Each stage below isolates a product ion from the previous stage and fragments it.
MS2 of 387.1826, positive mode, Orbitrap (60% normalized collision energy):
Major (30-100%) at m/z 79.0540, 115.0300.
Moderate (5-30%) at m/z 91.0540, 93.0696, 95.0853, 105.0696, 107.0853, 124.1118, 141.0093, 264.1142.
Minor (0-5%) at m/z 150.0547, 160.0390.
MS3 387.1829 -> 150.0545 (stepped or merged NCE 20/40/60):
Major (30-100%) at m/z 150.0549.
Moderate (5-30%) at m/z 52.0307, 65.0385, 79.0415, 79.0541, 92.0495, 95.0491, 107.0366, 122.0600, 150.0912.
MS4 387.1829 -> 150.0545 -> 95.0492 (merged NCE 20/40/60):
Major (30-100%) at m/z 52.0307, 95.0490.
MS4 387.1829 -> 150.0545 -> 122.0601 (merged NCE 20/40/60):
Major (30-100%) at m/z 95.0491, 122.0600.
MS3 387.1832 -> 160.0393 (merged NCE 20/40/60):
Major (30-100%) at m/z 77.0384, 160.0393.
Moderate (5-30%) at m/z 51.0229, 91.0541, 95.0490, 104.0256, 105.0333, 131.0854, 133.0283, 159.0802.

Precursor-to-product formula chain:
C20H24FN4O3+ -(C12H16FN3O)-> C8H8NO2+ -(C2HNO)-> C6H7O+
C20H24FN4O3+ -(C12H16FN3O)-> C8H8NO2+ -(CO)-> C7H8NO+
C20H24FN4O3+ -(C11H18FN3O)-> C9H6NO2+
ADDUCT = [M+H]+
FORMULA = C20H23FN4O3
SMILES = COc1cccc(NC(=O)N2CC3CCCC3(COc3ncc(F)cn3)C2)c1
